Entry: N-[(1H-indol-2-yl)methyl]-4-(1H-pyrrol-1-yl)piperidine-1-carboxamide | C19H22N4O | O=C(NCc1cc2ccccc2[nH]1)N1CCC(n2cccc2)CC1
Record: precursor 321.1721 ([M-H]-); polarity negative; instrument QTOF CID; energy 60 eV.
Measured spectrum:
30-100%: 116.050 [C8H6N-]. 5-30%: 66.034 [C4H4N-] 141.047.
CCS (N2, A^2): 184.4
